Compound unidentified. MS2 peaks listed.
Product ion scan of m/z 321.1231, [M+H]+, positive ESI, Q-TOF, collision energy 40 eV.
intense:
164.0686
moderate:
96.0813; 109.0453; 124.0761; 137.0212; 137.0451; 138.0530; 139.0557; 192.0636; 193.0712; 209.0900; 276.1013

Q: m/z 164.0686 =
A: C7H9F3N+
Q: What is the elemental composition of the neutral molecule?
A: C14H16F4N2O2
Q: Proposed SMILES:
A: NC(=O)C1CN(CCOc2ccccc2F)CC1C(F)(F)F
